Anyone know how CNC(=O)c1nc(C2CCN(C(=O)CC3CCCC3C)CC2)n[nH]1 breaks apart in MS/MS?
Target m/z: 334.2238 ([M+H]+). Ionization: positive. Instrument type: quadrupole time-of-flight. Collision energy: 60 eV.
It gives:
m/z|интенсивность %|отнесение
77.039|4|C6H5+
79.055|5|C6H7+
80.050|7|C5H6N+
81.070|10|C6H9+
82.066|18|C5H8N+
84.082|5|C5H10N+
94.066|34|C6H8N+
95.073|25|C6H9N+
96.081|13|C6H10N+
106.066|7|C7H8N+
108.069|11|C6H8N2+
122.061|9|C7H8NO+
123.092|100|
134.061|5|
136.051|4|C6H6N3O+
136.088|6|C7H10N3+
162.067|6|C8H8N3O+
179.094|73|C8H11N4O+
192.125|7|C9H14N5+
210.136|12|C9H16N5O+
Ion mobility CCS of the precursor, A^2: 178.6
